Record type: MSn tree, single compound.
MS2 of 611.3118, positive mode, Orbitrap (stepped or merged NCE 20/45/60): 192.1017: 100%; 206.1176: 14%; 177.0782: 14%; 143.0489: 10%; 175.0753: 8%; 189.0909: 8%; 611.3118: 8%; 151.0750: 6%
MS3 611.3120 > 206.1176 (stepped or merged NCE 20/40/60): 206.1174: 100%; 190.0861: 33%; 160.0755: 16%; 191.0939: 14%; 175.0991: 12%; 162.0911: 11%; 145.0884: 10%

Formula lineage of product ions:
C37H43N2O6+ -(C25H27NO4)-> C12H16NO2+
1. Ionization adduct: [M+H]+
2. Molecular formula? C37H42N2O6
3. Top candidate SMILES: COc1cc2c(cc1O)C(Cc1ccc(O)c(Oc3ccc(CC4c5cc(OC)c(OC)cc5CCN4C)cc3)c1)N(C)CC2
4. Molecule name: Daurisoline
